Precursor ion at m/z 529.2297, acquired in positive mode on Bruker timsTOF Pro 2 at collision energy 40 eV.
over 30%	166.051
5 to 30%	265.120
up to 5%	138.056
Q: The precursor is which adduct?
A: [2M+H]+
Q: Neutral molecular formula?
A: C13H16N2O4
Q: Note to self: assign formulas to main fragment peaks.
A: 265.120 C13H17N2O4+, 166.051 C8H8NO3+
Q: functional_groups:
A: amide; pyridine
Q: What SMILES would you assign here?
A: Cc1cc(O)cc(=O)n1CC(=O)NC1C2COCC21
